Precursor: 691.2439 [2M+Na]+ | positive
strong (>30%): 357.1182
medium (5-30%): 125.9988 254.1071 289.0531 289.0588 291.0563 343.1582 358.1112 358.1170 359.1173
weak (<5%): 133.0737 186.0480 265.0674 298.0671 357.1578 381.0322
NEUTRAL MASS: 334.1264
FORMULA: C16H19FN4OS
FRAGMENTS: 291.0563 C15H12N2NaOS+
GROUPS: amide, thioether, benzene ring, aryl fluoride
SMILES: CNC(=O)CSc1nnc(-c2ccccc2F)n1C1CCCC1
INSTRUMENT: Bruker timsTOF Pro 2
COLLISION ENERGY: 60 eV
CCS: 254.5
